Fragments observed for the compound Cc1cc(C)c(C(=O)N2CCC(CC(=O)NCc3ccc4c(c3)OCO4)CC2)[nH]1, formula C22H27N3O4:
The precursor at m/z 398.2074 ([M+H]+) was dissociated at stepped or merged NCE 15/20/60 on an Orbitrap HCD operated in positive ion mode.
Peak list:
m/z: 277.1546 135.0443 126.0914 82.0652 122.0601 259.1440 398.2076
Intensity: 100 72 33 12 9 6 6
